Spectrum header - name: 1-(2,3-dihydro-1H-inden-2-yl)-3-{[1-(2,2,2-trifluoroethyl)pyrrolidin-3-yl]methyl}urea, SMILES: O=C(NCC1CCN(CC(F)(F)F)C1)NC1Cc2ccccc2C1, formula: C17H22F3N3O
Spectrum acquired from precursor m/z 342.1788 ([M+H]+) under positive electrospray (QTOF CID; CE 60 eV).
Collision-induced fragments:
{"productMz": [83.0105, 91.0544, 92.0309, 110.0214, 112.0371, 115.0546, 117.0702, 124.0372, 138.0533, 151.0606, 164.0686, 166.0843], "intensity": [14, 21, 13, 74, 33, 48, 87, 14, 58, 7, 100, 98], "ion": ["C2H2F3+", "C7H7+", "C3H4F2N+", "C3H3F3N+", "C3H5F3N+", "C9H7+", "C9H9+", "C4H5F3N+", "C5H7F3N+", "C6H8F3N+", "C7H9F3N+", "C7H11F3N+"]}
